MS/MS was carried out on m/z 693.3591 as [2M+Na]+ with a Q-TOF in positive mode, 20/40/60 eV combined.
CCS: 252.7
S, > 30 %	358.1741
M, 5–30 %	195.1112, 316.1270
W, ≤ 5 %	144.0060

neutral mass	335.1845
precursor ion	C34H50N6NaO8+
fragments	358.1741 C17H25N3NaO4+, 316.1270 C14H19N3NaO4+, 195.1112 C8H16N2NaO2+, 144.0060 C6H3NNaO2+
formula	C17H25N3O4
rdbe	7
smiles	CNC(=O)C1(COC)CCCN1C(=O)c1cccnc1OC(C)C
name	2-(methoxymethyl)-N-methyl-1-[2-(propan-2-yloxy)pyridine-3-carbonyl]pyrrolidine-2-carboxamide
